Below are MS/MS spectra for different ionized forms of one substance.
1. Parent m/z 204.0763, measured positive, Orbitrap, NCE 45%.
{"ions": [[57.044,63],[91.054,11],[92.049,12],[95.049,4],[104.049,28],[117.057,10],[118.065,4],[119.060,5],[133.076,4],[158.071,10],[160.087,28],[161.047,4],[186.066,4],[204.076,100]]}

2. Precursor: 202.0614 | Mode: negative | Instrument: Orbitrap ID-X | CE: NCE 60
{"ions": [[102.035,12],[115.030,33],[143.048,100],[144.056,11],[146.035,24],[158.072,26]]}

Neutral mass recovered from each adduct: 203.0690 from 204.0763 as [M+H]+, 203.0687 from 202.0614 as [M-H]-.
formula	C10H9N3O2
fragments	from the [M-H]- precursor, 158.072 C9H8N3-, 144.056 C8H6N3-, 143.048 C8H5N3-
smiles	Cn1ncnc1-c1ccc(C(=O)O)cc1
